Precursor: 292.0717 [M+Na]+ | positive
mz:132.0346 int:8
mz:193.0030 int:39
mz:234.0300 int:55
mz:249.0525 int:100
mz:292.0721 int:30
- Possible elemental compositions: C10H17ClFNO4 (-2.0 ppm), C13H16ClNO3 (+2.3 ppm), C11H12FN3O4 (+4.8 ppm), C8H16FN3O4S (-7.7 ppm), C9H20NO4PS (-9.6 ppm); 25 CHNOPSFCl formulas within 10 ppm
- Empirical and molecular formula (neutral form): C13H16ClNO3
- Any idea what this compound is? 2-[1-(2-chloro-4-methylphenyl)-N-methylformamido]butanoic acid
- Compound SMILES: CCC(C(=O)O)N(C)C(=O)c1ccc(C)cc1Cl
- Which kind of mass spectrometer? Bruker timsTOF Pro 2
- Collision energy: stepped 20/40 eV
- CCS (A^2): 166.5
